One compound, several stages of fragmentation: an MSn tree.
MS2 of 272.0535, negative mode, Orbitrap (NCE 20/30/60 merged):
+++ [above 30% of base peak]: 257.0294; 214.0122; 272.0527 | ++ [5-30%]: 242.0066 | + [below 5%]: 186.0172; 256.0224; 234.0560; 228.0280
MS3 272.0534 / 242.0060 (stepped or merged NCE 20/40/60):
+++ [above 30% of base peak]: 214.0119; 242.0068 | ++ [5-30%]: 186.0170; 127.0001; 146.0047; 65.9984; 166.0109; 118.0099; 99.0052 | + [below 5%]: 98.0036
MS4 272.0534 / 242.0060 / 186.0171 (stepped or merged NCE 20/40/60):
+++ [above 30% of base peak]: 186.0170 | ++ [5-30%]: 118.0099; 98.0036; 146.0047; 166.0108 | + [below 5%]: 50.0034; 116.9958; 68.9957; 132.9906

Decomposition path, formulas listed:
C12H9F3NO3-, minus C2H6 gives C10H3F3NO3-, minus C2O2 gives C8H3F3NO-
Adduct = [M-H]-
Formula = C12H10F3NO3
Smiles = [nH]1c(=O)cc(C(F)(F)F)c2cc(OC)c(OC)cc12
